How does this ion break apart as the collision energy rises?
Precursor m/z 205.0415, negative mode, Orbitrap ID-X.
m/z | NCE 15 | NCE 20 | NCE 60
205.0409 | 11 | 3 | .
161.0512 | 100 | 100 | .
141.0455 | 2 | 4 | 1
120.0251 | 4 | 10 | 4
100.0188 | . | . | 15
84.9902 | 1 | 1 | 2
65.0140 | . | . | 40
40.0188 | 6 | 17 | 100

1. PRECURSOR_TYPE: [M-H]-
2. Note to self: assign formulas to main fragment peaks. 161.0512 C9H6FN2-; 65.0140 C3HN2-
3. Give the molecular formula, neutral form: C10H7FN2O2
4. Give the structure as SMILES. C(=O)(O)c1cc(-c2ccc(F)cc2)n[nH]1
